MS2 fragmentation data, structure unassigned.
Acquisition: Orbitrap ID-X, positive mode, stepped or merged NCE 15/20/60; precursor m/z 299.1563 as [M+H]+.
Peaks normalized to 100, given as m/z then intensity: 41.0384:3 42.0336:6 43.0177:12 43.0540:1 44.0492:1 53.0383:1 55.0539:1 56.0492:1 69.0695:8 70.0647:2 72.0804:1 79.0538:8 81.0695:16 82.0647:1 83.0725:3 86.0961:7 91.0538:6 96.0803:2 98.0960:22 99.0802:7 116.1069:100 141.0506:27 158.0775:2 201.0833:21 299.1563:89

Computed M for [M+H]+: 299.1563 - 1.0073 = 298.1490
5 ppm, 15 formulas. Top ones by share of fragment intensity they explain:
C15H20F2N2O2 -0.9 ppm, 100%
C10H18N8O3 -3.9 ppm, 89%
C8H17F3N8O +4.3 ppm, 87%
The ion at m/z 141.0506 discriminates the candidates: C15H20F2N2O2 gives C8H7F2+, while C10H18N8O3 offers no subformula.
Top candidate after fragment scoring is C15H20F2N2O2 at -0.9 ppm with RDBE 6.
Diagnostic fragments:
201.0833 C9H11F2N2O+, loss of C6H10O
141.0506 C8H7F2+, loss of C7H14N2O2
116.1069 C6H14NO+, loss of C9H7F2NO
99.0802 C6H11O+, loss of C9H10F2N2O
98.0960 C6H12N+, loss of C9H9F2NO2
81.0695 C6H9+, loss of C9H12F2N2O2
79.0538 C6H7+, loss of C9H14F2N2O2
69.0695 C5H9+, loss of C10H12F2N2O2
43.0177 C2H3O+, loss of C13H18F2N2O
Possible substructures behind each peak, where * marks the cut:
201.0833 *NC(=O)NCc1ccc(C(F)F)cc1
141.0506 *Cc1ccc(C(F)F)cc1
116.1069 *NC1CCOC1(C)C
99.0802 *C1CCOC1(C)C
Compound: 1-{[4-(difluoromethyl)phenyl]methyl}-3-(2,2-dimethyloxolan-3-yl)urea. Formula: C15H20F2N2O2. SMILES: FC(F)c1ccc(CNC(=O)NC2CCOC2(C)C)cc1.
